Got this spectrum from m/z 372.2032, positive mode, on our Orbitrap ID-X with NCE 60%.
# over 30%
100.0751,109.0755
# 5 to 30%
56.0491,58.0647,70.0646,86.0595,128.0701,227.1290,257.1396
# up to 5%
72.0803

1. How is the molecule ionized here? [M+H]+
2. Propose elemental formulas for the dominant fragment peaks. 257.1396 C14H17N4O+; 227.1290 C13H15N4+; 128.0701 C6H10NO2+; 100.0751 C5H10NO+; 86.0595 C4H8NO+; 70.0646 C4H8N+; 58.0647 C3H8N+; 56.0491 C3H6N+
3. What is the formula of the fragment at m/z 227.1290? C13H15N4+
4. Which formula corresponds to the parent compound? C19H25N5O3
5. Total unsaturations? 10
6. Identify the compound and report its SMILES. Cc1cc(C)n(-c2nc3c(c(=O)n2CC(=O)N2CCOCC2)CCCC3)n1
